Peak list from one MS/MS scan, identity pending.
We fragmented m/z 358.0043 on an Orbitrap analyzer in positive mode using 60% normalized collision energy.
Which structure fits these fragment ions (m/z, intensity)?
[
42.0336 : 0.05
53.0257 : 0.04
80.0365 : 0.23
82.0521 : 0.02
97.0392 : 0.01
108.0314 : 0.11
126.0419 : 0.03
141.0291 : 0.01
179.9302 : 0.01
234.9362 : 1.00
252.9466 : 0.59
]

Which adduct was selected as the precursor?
[M+H]+
Proposed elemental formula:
C12H12IN3O2
Library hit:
4-iodo-N-(3-methoxyphenyl)-1-methyl-1H-pyrazole-3-carboxamide
Annotation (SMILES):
COc1cccc(NC(=O)c2nn(C)cc2I)c1
